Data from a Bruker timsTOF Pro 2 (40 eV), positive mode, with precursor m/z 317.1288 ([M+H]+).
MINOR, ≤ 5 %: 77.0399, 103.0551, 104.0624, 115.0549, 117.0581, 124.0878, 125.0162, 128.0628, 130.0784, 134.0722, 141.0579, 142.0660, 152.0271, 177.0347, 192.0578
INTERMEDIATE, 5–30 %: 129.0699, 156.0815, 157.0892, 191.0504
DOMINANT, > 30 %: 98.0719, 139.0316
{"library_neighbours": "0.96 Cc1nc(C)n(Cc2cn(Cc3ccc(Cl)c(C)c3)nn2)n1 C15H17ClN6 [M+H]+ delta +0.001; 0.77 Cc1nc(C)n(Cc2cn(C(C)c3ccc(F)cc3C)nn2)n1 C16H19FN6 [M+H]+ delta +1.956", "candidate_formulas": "C15H17ClN6 (+3.8 ppm), C11H22ClFN2O5 (+4.4 ppm), C14H18F2N2O4 (-6.1 ppm), C13H21N2O5P (+8.6 ppm), C17H20N2O2S (-9.6 ppm); 52 CHNOPSFCl formulas within 10 ppm", "formula": "C15H17ClN6", "fragments": "139.0316 C8H8Cl+; 103.0551 C8H7+; 98.0719 C4H8N3+", "diagnostic_ions": "125.0162 = chlorobenzyl", "rdbe": "10", "smiles": "Cc1nc(C)n(Cc2cn(Cc3ccc(Cl)cc3C)nn2)n1"}
